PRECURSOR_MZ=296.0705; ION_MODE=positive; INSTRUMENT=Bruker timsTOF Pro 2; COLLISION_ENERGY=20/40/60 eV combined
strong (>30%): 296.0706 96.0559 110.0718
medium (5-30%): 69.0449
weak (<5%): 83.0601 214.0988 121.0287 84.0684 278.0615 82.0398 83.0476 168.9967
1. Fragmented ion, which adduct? [M+H]+
2. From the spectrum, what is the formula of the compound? C12H13N3O4S
3. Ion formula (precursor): C12H14N3O4S+
4. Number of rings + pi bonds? 8
5. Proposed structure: CCn1cc(NS(=O)(=O)c2ccc(C(=O)O)cc2)cn1
6. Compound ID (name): 4-[(1-ethyl-1H-pyrazol-4-yl)sulfamoyl]benzoic acid
